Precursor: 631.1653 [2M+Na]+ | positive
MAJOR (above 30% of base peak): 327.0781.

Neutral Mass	304.0882
Formula	C15H16N2O3S
Instrument	Bruker timsTOF Pro 2
Collision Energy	40 eV
Ccs	247.7
